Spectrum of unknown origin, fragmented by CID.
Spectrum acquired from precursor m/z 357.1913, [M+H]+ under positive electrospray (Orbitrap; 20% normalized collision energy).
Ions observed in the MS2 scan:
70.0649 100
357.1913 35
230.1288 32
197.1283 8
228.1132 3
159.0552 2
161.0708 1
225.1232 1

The [M+H]+ assignment implies a neutral mass of 357.1913 - 1.0073 = 356.1840 Da.
We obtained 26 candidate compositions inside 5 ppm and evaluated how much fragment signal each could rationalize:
C15H28F3N2O2P -0.1 ppm, 98%
C13H25N8O2P +0.6 ppm, 98%
C12H21FN10O2 +2.0 ppm, 100%
C19H24N4O3 -2.3 ppm, 100%
C10H26FN8O3P -2.6 ppm, 98%
Rather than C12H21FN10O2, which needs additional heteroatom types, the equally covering C19H24N4O3 is selected (-2.3 ppm, RDBE 10).
Top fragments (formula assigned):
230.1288 C13H16N3O+, loss of C6H9NO2
197.1283 C10H17N2O2+, loss of C9H8N2O
70.0649 C4H8N+, loss of C15H17N3O3; pyrrolinium (proline/pyrrolidine immonium)
Identified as 2-[3-(3-METHYLPHENYL)-1,2,4-OXADIAZOL-5-YL]-N-[(OXOLAN-2-YL)METHYL]PYRROLIDINE-1-CARBOXAMIDE (C19H24N4O3); SMILES: Cc1cccc(-c2noc(C3CCCN3C(=O)NCC3CCCO3)n2)c1
